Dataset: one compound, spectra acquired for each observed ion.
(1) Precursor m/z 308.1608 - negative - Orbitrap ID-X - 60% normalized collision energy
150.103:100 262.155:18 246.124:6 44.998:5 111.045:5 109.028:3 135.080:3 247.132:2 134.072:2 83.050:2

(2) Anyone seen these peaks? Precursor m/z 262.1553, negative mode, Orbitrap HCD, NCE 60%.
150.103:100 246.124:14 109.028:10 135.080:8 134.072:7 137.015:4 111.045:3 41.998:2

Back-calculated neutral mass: 263.1626 from 308.1608 as [M+HCOO]-; 263.1626 from 262.1553 as [M-H]-.
Top-ranked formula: C14H21N3O2
Q: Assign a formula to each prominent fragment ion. from the [M+HCOO]- precursor, 262.155 C14H20N3O2-, 246.124 C13H16N3O2-, 150.103 C8H12N3-, 111.045 C6H7O2-
Connectivity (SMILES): CC(C)(C)c1ncc(NC(=O)C2CCOCC2)cn1
